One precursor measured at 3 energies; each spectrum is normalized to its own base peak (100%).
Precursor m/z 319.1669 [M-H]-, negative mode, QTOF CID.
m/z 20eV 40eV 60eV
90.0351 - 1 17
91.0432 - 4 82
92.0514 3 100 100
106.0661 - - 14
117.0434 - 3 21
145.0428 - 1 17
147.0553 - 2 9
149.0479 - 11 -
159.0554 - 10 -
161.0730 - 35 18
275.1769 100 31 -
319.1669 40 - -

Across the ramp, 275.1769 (C16H23N2O2-) is the base peak at the low end and 92.0514 (C6H6N-) at the high end.
Q: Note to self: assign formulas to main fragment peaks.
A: 275.1769 C16H23N2O2-; 161.0730 C9H9N2O-; 159.0554 C9H7N2O-; 149.0479 C8H7NO2-; 145.0428 C8H5N2O-; 106.0661 C7H8N-; 92.0514 C6H6N-; 91.0432 C6H5N-
Q: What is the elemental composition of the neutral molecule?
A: C17H24N2O4
Q: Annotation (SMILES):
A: CCCC1(COC)CCCN1C(=O)c1cc(C(=O)O)cnc1C
